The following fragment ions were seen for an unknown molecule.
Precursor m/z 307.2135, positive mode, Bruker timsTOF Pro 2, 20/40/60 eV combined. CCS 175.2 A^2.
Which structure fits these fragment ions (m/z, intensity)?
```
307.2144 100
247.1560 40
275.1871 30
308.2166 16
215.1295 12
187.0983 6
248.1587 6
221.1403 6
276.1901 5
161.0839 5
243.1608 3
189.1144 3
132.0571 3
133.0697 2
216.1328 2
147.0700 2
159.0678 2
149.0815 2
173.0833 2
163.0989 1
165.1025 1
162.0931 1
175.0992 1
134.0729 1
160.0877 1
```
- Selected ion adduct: [M+H]+
- Elemental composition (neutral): C16H26N4O2
- Which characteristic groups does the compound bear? methoxy; aniline nitrogen; piperidine; pyrimidine
- Output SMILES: COC1CCCN(c2cc(N3CCCC(OC)C3)ncn2)C1
